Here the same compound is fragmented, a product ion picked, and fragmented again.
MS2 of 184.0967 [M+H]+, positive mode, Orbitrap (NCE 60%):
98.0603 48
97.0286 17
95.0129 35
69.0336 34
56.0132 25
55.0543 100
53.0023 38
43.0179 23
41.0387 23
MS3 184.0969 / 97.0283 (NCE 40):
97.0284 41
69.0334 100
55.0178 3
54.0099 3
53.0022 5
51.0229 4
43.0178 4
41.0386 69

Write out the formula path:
C9H14NO3+, minus C4H9NO gives C5H5O2+
1. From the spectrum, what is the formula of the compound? C9H13NO3
2. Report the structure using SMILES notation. C(=O)(O)C1(C(=O)N2CCCC2)CC1
3. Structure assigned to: 1-(pyrrolidine-1-carbonyl)cyclopropane-1-carboxylic acid
